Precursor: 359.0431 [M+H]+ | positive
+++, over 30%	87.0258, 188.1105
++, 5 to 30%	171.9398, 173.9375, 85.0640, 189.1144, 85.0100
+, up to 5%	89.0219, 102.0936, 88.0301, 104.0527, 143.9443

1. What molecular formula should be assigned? C14H19BrN2O2S
2. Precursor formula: C14H20BrN2O2S+
3. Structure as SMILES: O=C(c1cc(Br)c[nH]1)N(CC1CCCO1)C1CCSC1
4. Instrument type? Bruker timsTOF Pro 2
5. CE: 40 eV
6. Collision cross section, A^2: 174.4
